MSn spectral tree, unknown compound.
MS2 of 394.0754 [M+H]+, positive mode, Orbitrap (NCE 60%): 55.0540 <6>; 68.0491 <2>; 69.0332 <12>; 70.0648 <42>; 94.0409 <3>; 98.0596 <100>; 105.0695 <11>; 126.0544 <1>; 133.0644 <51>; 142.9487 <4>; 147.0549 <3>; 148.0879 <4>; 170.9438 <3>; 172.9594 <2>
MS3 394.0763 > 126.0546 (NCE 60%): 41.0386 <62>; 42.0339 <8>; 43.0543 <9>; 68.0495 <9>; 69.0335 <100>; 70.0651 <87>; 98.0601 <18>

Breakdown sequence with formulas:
C17H21BrN3O3+ -(C11H13BrN2O)-> C6H8NO2+
Formula: C17H20BrN3O3
Smiles: CC(C)C(Oc1ccc(Br)cc1)c1noc(CN2CCCC2=O)n1
